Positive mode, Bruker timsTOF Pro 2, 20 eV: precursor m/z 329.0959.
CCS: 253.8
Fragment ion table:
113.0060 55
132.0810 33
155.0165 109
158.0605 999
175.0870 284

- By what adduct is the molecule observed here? [M+H]+
- Best-fit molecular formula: C17H16N2O3S
- Structure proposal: Cn1cc(C(=O)NC(CC(=O)O)c2cccs2)c2ccccc21
- Name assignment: 3-[(1-methyl-1H-indol-3-yl)formamido]-3-(thiophen-2-yl)propanoic acid
